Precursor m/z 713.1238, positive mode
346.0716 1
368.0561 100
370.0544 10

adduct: [2M+Na]+
neutral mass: 345.0671
formula: C17H15NO5S
instrument: Bruker timsTOF Pro 2
collision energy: stepped 20/40/60 eV
ccs: 256.8
